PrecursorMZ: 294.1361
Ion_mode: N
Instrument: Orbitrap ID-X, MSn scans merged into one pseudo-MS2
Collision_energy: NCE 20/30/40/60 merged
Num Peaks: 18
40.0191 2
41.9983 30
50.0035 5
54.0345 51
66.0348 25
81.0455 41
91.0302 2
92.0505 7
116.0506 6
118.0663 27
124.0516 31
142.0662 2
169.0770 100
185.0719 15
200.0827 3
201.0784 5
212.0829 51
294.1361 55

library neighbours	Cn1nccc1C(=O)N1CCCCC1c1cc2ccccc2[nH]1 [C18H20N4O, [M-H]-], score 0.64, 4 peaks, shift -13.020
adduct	[M-H]-
formula	C16H17N5O
groups	amide, benzene ring, pyrazole
smiles	Cn1nccc1C(=O)NCCc1cnn(-c2ccccc2)c1
